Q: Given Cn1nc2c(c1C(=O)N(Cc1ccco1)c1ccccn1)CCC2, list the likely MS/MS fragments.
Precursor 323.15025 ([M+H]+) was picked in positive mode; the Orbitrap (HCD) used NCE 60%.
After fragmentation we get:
tall (30-100%): 81.03316 [C5H5O+]
medium (5-30%): 53.03839 [C4H5+]; 121.07575 [C7H9N2+]; 79.04134 [C5H5N+]; 123.09141 [C7H11N2+]; 95.06008 [C5H7N2+]; 121.03938 [C6H5N2O+]
short (0-5%): 96.04408 [C5H6NO+]; 149.07071 [C8H9N2O+]; 95.03628; 107.06011 [C6H7N2+]
